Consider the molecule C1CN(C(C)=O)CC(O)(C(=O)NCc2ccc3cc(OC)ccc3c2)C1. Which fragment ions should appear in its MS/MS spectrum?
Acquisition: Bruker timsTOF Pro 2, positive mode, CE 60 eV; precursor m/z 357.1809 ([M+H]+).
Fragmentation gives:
# m/z (Th), RA
100.077, 2
127.055, 2
128.063, 74
141.071, 4
156.058, 18
171.081, 100
CCS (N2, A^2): 190.6
